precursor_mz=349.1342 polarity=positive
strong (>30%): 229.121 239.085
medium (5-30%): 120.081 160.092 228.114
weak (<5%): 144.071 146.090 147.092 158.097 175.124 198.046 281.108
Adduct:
[M+H]+
Candidate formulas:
C13H19ClF2N6O (-2.2 ppm), C16H20N4O3S (+3.8 ppm), C20H22ClFO2 (-6.6 ppm), C11H20F4N4O2S (+7.5 ppm); 85 CHNOPSFCl formulas within 10 ppm
Top-ranked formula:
C16H20N4O3S
Key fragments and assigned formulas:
239.085 C11H15N2O2S+, 228.114 C13H14N3O+, 120.081 C8H10N+
Loss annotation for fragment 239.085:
C5H6N2O
What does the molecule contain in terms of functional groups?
aniline nitrogen, sulfonamide, benzene ring
Compound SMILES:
Cc1c(NCc2noc(C3CC3)n2)cccc1S(=O)(=O)NC1CC1
Instrument:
Bruker timsTOF Pro 2
Which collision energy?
20 eV
Collision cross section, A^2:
183.2
